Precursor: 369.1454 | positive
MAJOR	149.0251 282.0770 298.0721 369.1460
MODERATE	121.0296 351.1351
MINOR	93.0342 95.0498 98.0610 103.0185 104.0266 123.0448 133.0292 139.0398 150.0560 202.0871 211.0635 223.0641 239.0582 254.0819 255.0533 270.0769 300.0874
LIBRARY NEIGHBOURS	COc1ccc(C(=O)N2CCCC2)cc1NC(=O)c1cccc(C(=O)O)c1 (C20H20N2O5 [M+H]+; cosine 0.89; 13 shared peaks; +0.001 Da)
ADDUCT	[M+H]+
FORMULA	C20H20N2O5
NEUTRAL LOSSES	C4H9N (pyrrolidine) to 298.0721
SMILES	COc1ccc(C(=O)N2CCCC2)cc1NC(=O)c1ccc(C(=O)O)cc1
NAME	4-{[2-methoxy-5-(pyrrolidine-1-carbonyl)phenyl]carbamoyl}benzoic acid
INSTRUMENT	Bruker timsTOF Pro 2
COLLISION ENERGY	20/40/60 eV combined
CCS	196.9
